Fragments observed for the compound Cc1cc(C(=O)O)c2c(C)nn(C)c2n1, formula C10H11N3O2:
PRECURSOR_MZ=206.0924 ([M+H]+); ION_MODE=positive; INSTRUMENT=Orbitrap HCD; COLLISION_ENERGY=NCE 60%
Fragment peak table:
# mz,int %
43.018,31
53.038,31
65.038,100
78.034,38
80.049,41
91.054,34
92.049,84
93.057,32
94.065,60
95.049,31
105.045,38
106.052,29
106.065,26
110.060,56
118.065,50
119.060,32
146.071,56
147.079,37
160.087,47
178.098,39
